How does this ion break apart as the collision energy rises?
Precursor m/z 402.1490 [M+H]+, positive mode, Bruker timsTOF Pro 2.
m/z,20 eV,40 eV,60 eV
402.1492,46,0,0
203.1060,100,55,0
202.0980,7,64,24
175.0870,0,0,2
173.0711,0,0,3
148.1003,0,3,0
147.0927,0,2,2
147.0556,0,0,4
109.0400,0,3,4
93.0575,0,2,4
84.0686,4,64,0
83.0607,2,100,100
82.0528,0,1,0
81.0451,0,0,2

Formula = C20H23N3O4S
Smiles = CCOc1ccc(S(=O)(=O)Nc2c(C)n(C)n(-c3ccccc3)c2=O)cc1C
Name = N-(1,5-dimethyl-3-oxo-2-phenyl-2,3-dihydro-1H-pyrazol-4-yl)-4-ethoxy-3-methylbenzene-1-sulfonamide
